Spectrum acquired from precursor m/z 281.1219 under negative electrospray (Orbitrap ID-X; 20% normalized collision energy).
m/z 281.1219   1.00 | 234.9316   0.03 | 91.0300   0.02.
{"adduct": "[M-H]-", "candidate_formulas": "C13H16F2N4O (-0.1 ppm), C16H15FN4 (+3.9 ppm), C10H17F3N4O2 (-4.2 ppm), C9H23N4O2PS (+4.4 ppm), C12H20F2O5 (+4.6 ppm); 11 CHNOPSFCl formulas within 5 ppm", "formula": "C13H16F2N4O", "groups": "amide, tertiary amine, nitrile, piperidine", "smiles": "N#Cc1ccc(C(=O)NC2CCN(CC(F)F)CC2)[nH]1"}
